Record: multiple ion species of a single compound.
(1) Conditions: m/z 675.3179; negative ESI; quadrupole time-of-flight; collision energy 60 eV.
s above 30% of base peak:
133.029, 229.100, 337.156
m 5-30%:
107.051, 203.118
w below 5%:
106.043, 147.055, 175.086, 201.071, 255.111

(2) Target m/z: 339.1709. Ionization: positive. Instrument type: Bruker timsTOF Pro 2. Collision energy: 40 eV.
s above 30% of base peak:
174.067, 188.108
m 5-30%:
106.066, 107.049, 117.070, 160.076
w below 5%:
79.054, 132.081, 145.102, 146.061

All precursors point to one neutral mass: 338.1626 from 675.3179 as [2M-H]-; 338.1636 from 339.1709 as [M+H]+.
formula: C20H22N2O3
fragments: from the [M+H]+ precursor, 188.108 C12H14NO+, 160.076 C10H10NO+, 132.081 C9H10N+, 107.049 C7H7O+, 106.066 C7H8N+
smiles: O=C(Cc1ccccc1O)NCc1cccc(NC(=O)C2CCC2)c1
name: N-(3-{[2-(2-hydroxyphenyl)acetamido]methyl}phenyl)cyclobutanecarboxamide
